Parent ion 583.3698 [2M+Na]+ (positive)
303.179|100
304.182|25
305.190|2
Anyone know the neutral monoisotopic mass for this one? 280.1899
Chemical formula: C14H24N4O2
MS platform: Bruker timsTOF Pro 2
Energy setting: 40 eV
Collision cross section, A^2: 246.2
